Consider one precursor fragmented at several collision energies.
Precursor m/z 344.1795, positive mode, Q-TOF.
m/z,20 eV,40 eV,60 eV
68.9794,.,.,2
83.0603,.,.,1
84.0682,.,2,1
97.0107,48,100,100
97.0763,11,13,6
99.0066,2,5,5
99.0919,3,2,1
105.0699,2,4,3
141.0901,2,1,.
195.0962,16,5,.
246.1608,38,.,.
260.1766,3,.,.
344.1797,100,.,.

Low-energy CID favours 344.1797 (C19H26N3OS+), whereas high-energy CID favours 97.0107 (C5H5S+).
1. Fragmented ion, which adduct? [M+H]+
2. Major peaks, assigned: 246.1608 C14H20N3O+, 195.0962 C10H15N2S+, 97.0763 C5H9N2+, 97.0107 C5H5S+
3. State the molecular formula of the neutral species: C19H25N3OS
4. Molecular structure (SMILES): Cc1ccc(CNC(=O)CN2CCN(Cc3cccs3)CC2)cc1
5. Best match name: N-[(4-methylphenyl)methyl]-2-{4-[(thiophen-2-yl)methyl]piperazin-1-yl}acetamide
